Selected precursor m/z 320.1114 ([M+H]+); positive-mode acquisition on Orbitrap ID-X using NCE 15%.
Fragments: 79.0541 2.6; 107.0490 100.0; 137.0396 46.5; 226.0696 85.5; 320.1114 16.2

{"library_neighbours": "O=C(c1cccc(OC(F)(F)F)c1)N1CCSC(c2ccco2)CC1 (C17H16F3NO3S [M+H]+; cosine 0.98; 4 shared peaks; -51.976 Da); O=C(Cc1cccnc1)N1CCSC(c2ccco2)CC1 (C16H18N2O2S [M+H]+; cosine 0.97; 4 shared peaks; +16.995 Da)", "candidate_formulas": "C9H14FN7O5 (+0.2 ppm), C17H18FNO2S (-0.3 ppm), C8H20F2N5O2PS (-0.7 ppm), C12H19ClFN5S (+2.4 ppm), C9H22NO9P (+2.8 ppm); 26 CHNOPSFCl formulas within 5 ppm", "formula": "C17H18FNO2S", "fragments": "226.0696 C11H13FNOS+, 137.0396 C8H6FO+, 107.0490 C7H7O+", "smiles": "Cc1ccc(C(=O)N2CCSC(c3ccco3)CC2)cc1F"}
